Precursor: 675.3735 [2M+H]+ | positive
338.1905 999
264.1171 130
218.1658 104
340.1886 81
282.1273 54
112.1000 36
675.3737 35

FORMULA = C17H27N3O2S
PRECURSOR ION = C34H55N6O4S2+
FRAGMENTS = 282.1273 C13H20N3O2S+; 264.1171 C13H18N3OS+; 218.1658 C13H20N3+; 112.1000 C6H12N2+
RDBE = 6
SMILES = CN1C2CCC1CN(c1ccc(S(=O)(=O)C(C)(C)C)nc1)CC2
NAME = 9-methyl-3-[6-(2-methylpropane-2-sulfonyl)pyridin-3-yl]-3,9-diazabicyclo[4.2.1]nonane
INSTRUMENT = Bruker timsTOF Pro 2
COLLISION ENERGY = 20/40/60 eV combined
CCS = 253.9
